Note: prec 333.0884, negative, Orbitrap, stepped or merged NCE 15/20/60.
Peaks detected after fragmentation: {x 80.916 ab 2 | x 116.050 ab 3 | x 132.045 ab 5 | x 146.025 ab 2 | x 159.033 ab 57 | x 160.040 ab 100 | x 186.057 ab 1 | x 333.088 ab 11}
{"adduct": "[M-H]-", "neutral_mass": "334.0954", "precursor_ion": "C19H13N2O4-", "formula": "C19H14N2O4", "smiles": "c1cccc2c1C(=O)N(C(Cc1c[nH]c3ccccc13)C(=O)O)C2=O"}
